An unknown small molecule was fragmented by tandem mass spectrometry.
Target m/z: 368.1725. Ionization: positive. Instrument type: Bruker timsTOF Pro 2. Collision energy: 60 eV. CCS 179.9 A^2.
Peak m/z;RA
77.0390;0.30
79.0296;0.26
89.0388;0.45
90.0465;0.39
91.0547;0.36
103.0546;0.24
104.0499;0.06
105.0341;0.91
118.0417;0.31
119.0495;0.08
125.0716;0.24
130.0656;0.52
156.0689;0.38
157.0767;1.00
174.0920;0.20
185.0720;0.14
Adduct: [M+H]+
Neutral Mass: 367.1644
Precursor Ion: C19H22N5O3+
Fragments: 157.0767 C10H9N2+; 130.0656 C9H8N+; 105.0341 C7H5O+
Diagnostic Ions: 105.0341 = benzoyl; 91.0547 = benzyl/tropylium; 77.0390 = phenyl
Formula: C19H21N5O3
Rdbe: 12
Groups: amide, benzene ring, morpholine, pyrazole
Smiles: CCc1nnc(C2CN(C(=O)c3ccc(Cn4cccn4)cc3)CCO2)o1
Name: 2-(5-ethyl-1,3,4-oxadiazol-2-yl)-4-{4-[(1H-pyrazol-1-yl)methyl]benzoyl}morpholine
